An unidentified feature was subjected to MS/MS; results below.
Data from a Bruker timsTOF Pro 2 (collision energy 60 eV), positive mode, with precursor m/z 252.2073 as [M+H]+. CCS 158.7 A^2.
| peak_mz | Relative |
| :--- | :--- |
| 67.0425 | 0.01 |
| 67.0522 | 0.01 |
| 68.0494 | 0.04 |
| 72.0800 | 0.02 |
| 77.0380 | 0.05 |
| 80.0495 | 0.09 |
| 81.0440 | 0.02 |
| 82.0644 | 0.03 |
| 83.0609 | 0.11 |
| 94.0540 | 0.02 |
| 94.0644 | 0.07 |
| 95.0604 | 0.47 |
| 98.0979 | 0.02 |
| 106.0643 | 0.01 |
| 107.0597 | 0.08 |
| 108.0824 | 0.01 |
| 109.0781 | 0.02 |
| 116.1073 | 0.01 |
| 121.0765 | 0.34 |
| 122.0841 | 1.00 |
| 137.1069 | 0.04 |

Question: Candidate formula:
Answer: C14H25N3O
Question: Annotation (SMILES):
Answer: C1CCN(Cc2c[nH]nc2C(C)(C)C)CC(C)O1
